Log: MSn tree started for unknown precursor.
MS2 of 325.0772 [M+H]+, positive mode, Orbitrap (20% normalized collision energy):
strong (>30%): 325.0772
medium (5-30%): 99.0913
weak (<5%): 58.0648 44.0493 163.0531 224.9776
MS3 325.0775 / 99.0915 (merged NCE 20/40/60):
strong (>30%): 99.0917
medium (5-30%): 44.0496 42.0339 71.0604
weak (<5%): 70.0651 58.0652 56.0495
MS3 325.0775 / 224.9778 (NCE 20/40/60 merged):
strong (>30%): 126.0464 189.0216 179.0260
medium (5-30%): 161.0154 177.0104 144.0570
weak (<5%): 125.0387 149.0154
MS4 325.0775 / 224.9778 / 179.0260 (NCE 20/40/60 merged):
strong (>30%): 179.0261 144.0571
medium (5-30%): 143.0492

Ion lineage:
C15H18ClN2O2S+, minus C10H7ClO2S gives C5H11N2+
C15H18ClN2O2S+, minus C5H12N2 gives C10H6ClO2S+
Q: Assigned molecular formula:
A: C15H17ClN2O2S
Q: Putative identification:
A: ML-9 free base
Q: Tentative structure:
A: O=S(=O)(c1cccc2c(Cl)cccc12)N1CCCNCC1
